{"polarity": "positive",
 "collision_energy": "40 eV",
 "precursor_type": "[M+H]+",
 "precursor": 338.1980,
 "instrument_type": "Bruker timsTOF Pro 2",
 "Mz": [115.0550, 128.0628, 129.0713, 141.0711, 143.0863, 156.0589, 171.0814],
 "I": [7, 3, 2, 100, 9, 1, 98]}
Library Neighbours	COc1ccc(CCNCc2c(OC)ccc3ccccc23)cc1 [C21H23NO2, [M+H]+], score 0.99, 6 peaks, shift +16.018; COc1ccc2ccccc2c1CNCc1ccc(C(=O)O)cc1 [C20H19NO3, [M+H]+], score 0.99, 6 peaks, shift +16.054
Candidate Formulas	C19H23N5O (+1.4 ppm), C15H28FNO6 (+2.0 ppm), C11H27N7O3S (+3.3 ppm); 24 CHNOPSFCl formulas within 10 ppm
Formula	C19H23N5O
Smiles	COc1ccc2ccccc2c1CN1CCC(n2cc(CN)nn2)C1
